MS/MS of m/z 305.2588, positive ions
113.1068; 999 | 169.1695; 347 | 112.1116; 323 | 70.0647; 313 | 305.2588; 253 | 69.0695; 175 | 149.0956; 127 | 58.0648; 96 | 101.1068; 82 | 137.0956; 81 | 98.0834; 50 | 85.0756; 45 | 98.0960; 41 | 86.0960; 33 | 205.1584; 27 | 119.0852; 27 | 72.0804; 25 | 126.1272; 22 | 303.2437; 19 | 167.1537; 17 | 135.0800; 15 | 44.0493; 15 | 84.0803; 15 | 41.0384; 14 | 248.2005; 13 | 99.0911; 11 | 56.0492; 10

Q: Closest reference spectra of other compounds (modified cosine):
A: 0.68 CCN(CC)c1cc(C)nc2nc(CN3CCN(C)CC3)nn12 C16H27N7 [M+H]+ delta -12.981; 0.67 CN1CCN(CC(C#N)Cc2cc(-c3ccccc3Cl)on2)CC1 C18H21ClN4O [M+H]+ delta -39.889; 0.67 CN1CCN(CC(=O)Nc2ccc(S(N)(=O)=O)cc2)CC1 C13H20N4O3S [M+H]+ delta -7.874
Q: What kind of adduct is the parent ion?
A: [M+H]+
Q: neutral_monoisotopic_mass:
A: 304.2515
Q: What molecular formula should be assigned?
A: C19H32N2O
Q: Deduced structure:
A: Cc1ccc(C)c(OCCCCCN2CCN(C)CC2)c1C
Q: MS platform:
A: Orbitrap ID-X
Q: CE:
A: NCE 45
